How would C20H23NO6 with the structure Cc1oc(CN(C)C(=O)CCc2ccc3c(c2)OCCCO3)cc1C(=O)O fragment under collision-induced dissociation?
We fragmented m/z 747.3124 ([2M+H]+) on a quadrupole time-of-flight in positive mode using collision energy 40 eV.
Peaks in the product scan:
m/z,rel_int,ion
374.161,100,C20H24NO6+
356.151,8,C20H22NO5+
248.130,36,C14H18NO3+
236.130,42,C13H18NO3+
205.088,34,C12H13O3+
152.072,12,C8H10NO2+
139.039,27,C7H7O3+
CCS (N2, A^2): 263.8
